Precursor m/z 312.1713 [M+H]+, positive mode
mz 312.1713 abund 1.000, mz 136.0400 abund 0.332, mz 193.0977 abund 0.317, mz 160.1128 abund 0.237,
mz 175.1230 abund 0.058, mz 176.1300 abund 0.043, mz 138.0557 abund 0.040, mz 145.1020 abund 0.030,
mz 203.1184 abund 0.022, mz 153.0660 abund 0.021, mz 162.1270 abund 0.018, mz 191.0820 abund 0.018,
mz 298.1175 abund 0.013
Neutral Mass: 311.1634
Candidate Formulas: C11H21N9S (-0.1 ppm), C18H21N3O2 (+2.1 ppm), C15H25ClF3N (+4.1 ppm), C13H22ClN7 (+4.8 ppm), C16H20F3N3 (+9.9 ppm); 26 CHNOPSFCl formulas within 10 ppm
Formula: C18H21N3O2
Fragments: 193.0977 C10H13N2O2+, 160.1128 C11H14N+, 136.0400 C7H6NO2+
Smiles: CC1CN(C)c2ccccc2CN1C(=O)c1ccc(=O)n(C)c1
Instrument: Bruker timsTOF Pro 2
Collision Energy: 20 eV
Ccs: 172.9
